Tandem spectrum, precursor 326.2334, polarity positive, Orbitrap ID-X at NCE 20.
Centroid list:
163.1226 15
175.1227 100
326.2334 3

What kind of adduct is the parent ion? [M+H]+
Candidate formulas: C11H31N7O2S (+0.4 ppm), C19H27N5 (-1.6 ppm), C16H33F2NOS (+3.2 ppm); 5 CHNOPSFCl formulas within 5 ppm
Empirical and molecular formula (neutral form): C19H27N5
Suggested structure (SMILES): Cc1ccc(CNc2nccc(C(C)(C)C)n2)c(N2CCCC2)n1
